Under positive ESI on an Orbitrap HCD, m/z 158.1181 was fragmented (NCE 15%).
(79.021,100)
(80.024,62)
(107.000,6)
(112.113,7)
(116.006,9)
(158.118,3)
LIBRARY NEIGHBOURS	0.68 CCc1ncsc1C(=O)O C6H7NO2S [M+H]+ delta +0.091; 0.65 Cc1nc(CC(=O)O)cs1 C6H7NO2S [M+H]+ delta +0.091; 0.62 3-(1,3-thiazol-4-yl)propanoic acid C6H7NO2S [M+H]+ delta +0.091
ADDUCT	[M+H]+
NEUTRAL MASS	157.1103
CANDIDATE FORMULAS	C8H15NO2 (+3.5 ppm)
FORMULA	C8H15NO2
